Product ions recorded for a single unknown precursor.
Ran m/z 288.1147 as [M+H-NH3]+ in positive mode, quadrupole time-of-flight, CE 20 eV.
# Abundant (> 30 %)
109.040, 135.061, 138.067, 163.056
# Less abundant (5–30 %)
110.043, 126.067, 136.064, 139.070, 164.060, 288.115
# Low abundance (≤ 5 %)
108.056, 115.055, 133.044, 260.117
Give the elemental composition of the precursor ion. C15H15FN3O2+. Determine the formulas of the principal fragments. 163.056 C10H8FO+; 135.061 C9H8F+; 109.040 C5H5N2O+. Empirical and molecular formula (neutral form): C15H17FN4O2. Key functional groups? amide, benzene ring, pyrazole, aryl fluoride. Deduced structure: Cc1cc(C(=O)NCC(Cc2ccc(F)cc2)C(N)=O)[nH]n1.
